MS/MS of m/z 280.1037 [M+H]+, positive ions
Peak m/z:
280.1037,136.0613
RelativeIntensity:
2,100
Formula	C11H13N5O4
Rdbe	8
Np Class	Carbohydrates; Nucleosides
Name	decoyinine
Smiles	C=C1OC(CO)(n2cnc3c(N)ncnc32)C(O)C1O
Reported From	Streptomyces angustmyceticus
Instrument	Orbitrap ID-X
Collision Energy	NCE 20%
